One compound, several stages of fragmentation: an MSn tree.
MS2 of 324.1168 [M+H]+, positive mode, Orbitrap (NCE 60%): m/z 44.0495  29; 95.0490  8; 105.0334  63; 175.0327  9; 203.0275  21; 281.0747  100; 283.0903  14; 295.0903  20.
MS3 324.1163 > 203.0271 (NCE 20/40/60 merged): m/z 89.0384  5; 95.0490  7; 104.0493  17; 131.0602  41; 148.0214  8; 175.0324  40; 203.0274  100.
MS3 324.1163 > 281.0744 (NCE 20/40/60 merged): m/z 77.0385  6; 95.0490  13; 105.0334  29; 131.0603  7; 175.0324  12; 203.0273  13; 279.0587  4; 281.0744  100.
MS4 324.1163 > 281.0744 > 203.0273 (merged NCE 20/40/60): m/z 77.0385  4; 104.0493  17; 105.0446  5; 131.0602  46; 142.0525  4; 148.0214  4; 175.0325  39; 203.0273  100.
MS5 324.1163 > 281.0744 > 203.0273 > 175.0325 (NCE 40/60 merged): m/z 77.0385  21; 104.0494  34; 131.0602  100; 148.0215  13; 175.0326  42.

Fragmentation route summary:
C18H18N3OS+ -(C8H11N)-> C10H7N2OS+
C18H18N3OS+ -(C2H5N)-> C16H13N2OS+ -(C6H6)-> C10H7N2OS+ -(CO)-> C9H7N2S+
{"formula": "C18H17N3OS", "smiles": "C(#N)c1cc2c(nc1SCC(=O)c1ccccc1)CCN(C)C2"}
